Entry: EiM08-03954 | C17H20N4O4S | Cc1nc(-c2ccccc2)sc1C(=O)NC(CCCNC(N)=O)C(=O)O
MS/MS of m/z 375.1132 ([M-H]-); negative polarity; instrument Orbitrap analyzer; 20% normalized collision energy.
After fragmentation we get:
332.1050 100
174.0369 37
375.1107 24
41.9979 12
288.1157 9
358.0844 7
157.0606 3
70.9954 3
